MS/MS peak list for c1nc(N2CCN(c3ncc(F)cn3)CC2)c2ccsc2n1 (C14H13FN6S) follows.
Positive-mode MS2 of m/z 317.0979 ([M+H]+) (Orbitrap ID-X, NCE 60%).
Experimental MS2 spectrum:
mz,intensity,formula
44.0493,12,C2H6N+
115.0300,6,
124.0302,7,C5H3FN3+
135.0009,8,C6H3N2S+
140.0615,30,C6H7FN3+
151.0321,44,
166.0772,49,C8H9FN3+
178.0431,100,C8H8N3S+
